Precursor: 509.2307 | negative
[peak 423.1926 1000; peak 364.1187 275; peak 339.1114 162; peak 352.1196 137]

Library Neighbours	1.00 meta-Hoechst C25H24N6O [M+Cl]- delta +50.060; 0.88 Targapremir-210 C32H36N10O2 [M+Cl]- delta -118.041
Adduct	[M-H]-
Formula	C29H30N6O3
Fragments	423.1926 C25H23N6O-, 364.1187 C22H14N5O-, 352.1196 C21H14N5O-
Smiles	CN1CCN(c2ccc3nc(-c4ccc5nc(-c6cccc(OCCCC(=O)O)c6)[nH]c5c4)[nH]c3c2)CC1
Instrument	Orbitrap ID-X
Collision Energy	NCE 60%
